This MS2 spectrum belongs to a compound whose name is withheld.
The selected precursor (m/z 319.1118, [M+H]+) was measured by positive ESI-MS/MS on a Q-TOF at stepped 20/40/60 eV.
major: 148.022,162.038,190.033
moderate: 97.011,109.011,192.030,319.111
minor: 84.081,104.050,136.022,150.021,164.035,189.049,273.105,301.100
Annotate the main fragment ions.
190.033 C10H8NOS+; 162.038 C9H8NS+; 148.022 C8H6NS+
The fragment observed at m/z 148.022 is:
C8H6NS+
Deduce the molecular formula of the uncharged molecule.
C16H18N2O3S
What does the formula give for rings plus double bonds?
9
What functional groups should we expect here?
carboxylic acid; amide; benzene ring; thiazole
Top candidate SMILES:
n1c(CCC(=O)NC2(C(=O)O)CCCC2)sc2ccccc12
